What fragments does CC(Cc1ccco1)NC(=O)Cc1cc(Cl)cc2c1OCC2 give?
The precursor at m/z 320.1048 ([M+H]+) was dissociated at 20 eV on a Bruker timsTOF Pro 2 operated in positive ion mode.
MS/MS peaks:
Major: 109.0657 [C7H9O+], 167.0265 [C9H8ClO+], 212.0478 [C10H11ClNO2+]. Moderate: 81.0712 [C6H9+], 238.0640 [C12H13ClNO2+], 320.1063 [C17H19ClNO3+]. Minor: 126.0921 [C7H12NO+].
Collision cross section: 173.2
